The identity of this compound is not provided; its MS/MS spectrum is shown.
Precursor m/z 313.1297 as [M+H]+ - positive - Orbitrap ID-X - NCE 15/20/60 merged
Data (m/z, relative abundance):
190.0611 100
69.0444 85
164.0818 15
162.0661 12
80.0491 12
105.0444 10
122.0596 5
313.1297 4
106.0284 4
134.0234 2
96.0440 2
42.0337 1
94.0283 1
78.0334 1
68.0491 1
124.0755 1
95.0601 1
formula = C16H16N4O3
smiles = COc1ccc(NC(=O)c2cccn2Cc2noc(C)n2)cc1
